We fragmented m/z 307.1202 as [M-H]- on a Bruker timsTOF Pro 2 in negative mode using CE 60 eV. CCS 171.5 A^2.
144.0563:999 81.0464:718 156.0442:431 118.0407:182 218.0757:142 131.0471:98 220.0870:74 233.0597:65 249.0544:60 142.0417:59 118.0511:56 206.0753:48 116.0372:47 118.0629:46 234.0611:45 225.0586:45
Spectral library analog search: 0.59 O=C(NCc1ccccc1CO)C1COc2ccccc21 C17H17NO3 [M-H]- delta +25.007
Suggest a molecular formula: C17H16N4O2
Key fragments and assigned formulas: 144.0563 C8H6N3-; 142.0417 C8H4N3-; 81.0464 C4H5N2-
Structural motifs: amide; methoxy; benzene ring; pyridine; pyrazole
Canonical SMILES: COc1ccccc1C(=O)Nc1cnccc1-n1cc(C)cn1
What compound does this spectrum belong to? 2-methoxy-N-[4-(4-methyl-1H-pyrazol-1-yl)pyridin-3-yl]benzamide
